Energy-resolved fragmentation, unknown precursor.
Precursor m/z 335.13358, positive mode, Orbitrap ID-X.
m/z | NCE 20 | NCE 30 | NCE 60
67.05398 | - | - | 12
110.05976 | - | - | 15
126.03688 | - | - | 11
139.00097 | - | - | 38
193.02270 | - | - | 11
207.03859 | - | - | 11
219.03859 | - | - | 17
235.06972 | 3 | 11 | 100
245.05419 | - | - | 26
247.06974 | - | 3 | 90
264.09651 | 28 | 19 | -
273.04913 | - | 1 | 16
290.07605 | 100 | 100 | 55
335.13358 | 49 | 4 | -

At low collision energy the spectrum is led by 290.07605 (C14H13FN3OS+); at high energy, 235.06972 (C12H12FN2S+) takes over.
adduct	[M+H]+
fragments	290.07605 C14H13FN3OS+, 273.04913 C14H10FN2OS+, 264.09651 C13H15FN3S+, 247.06974 C13H12FN2S+, 245.05419 C13H10FN2S+, 235.06972 C12H12FN2S+, 219.03859 C11H8FN2S+, 207.03859 C10H8FN2S+
formula	C16H19FN4OS
smiles	C1(c2nnc(-c3ccccc3F)s2)CCCN(C(=O)NCC)C1
